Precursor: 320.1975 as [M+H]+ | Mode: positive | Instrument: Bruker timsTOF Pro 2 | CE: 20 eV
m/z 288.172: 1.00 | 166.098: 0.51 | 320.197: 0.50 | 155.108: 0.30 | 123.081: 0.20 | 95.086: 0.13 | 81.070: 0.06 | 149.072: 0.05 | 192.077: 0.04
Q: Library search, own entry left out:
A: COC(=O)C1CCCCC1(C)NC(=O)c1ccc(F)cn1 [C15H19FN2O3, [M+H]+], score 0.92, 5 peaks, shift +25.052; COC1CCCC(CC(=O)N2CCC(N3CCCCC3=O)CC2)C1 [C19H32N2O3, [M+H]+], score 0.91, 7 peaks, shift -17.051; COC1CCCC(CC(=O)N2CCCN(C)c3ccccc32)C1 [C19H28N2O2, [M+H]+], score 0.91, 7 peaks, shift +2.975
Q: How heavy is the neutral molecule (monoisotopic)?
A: 319.1896
Q: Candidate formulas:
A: C17H25N3O3 (+2.0 ppm), C15H27F2N3S (+2.7 ppm), C12H23F2N7O (-9.4 ppm), C15H24F3N3O (+9.6 ppm); 16 CHNOPSFCl formulas within 10 ppm
Q: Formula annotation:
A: C17H25N3O3
Q: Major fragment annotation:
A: 288.172 C16H22N3O2+; 166.098 C8H12N3O+; 155.108 C9H15O2+
Q: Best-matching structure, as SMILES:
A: C1(OC)CCCC(CC(=O)N2CCCC2c2ccc(O)nn2)C1
Q: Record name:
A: 1-[2-(6-hydroxypyridazin-3-yl)pyrrolidin-1-yl]-2-(3-methoxycyclohexyl)ethan-1-one
